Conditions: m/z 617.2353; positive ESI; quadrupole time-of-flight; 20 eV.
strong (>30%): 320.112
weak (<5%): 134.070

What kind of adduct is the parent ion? [2M+Na]+. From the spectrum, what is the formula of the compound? C15H15N5O2. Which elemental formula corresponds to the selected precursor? C30H30N10NaO4+. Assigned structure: Cn1ccnc1CNC(=O)Nc1cc(-c2ccccc2)on1.
